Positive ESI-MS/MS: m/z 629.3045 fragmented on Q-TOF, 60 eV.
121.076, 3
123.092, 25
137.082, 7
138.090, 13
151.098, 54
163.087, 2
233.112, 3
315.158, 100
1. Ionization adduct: [2M+H]+
2. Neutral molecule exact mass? 314.1491
3. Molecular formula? C15H18N6O2
4. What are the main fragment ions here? 315.158 C15H19N6O2+, 151.098 C7H11N4+, 137.082 C6H9N4+, 123.092 C7H11N2+
5. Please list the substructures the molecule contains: amide, tertiary amine, nitrile, furan
6. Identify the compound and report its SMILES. Cc1oc(NC(=O)CN2CCn3c(C)nnc3C2)c(C#N)c1C
7. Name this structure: N-(3-cyano-4,5-dimethylfuran-2-yl)-2-{3-methyl-5H,6H,7H,8H-[1,2,4]triazolo[4,3-a]pyrazin-7-yl}acetamide
